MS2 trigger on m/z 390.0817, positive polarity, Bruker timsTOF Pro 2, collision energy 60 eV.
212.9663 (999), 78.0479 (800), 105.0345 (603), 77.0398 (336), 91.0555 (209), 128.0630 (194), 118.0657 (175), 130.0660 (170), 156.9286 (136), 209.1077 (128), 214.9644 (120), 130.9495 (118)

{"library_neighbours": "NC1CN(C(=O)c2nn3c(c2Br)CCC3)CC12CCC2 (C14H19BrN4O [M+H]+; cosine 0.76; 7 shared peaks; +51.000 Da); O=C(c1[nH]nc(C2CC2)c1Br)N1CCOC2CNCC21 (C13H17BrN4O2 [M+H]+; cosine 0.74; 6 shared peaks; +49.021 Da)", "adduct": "[M+H]+", "formula": "C18H20BrN3O2", "fragments": "212.9663 C7H6BrN2O+; 130.0660 C9H8N+; 128.0630 C10H8+; 118.0657 C8H8N+; 105.0345 C7H5O+; 91.0555 C7H7+; 78.0479 C6H6+; 77.0398 C6H5+", "smiles": "c1ccccc1C1CN(C(=O)c2[nH]nc(C3CC3)c2Br)CC(C)O1"}
